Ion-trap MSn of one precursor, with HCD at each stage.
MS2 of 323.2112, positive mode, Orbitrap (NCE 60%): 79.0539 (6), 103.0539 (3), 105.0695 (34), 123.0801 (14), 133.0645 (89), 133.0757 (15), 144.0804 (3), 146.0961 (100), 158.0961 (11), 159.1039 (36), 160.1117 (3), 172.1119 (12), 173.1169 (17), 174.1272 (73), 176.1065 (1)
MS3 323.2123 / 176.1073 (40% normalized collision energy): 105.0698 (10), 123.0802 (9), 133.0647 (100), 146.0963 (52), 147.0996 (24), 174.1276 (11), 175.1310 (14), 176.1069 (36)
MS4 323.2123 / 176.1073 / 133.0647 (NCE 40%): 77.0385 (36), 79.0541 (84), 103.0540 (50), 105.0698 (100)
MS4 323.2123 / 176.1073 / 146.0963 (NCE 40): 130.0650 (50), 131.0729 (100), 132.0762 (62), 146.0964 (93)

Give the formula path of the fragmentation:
C21H27N2O+, minus C10H13N gives C11H14NO+, minus C2H5N gives C9H9O+
C21H27N2O+, minus C10H13N gives C11H14NO+, minus CH2O gives C10H12N+
adduct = [M+H]+
formula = C21H26N2O
smiles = Cc1ccc(C(=O)NCCc2ccc3c(c2)CCCN3C)cc1C
